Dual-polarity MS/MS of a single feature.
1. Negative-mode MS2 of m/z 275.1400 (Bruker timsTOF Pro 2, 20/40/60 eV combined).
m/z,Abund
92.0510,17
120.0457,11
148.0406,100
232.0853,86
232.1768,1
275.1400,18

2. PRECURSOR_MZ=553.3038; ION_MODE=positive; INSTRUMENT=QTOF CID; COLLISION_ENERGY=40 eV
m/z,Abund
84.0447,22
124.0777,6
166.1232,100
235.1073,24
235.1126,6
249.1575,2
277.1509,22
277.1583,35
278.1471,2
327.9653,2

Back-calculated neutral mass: 276.1473 from 275.1400 as [M-H]-, 276.1483 from 553.3038 as [2M+H]+.
Formula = C15H20N2O3
Fragments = from the [2M+H]+ precursor, 235.1073 C12H15N2O3+, 166.1232 C10H16NO+, 124.0777 C7H10NO+, 84.0447 C4H6NO+
Smiles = C(=O)(Nc1ccc(OC(C)C)c(C)c1)C1CCC(=O)N1
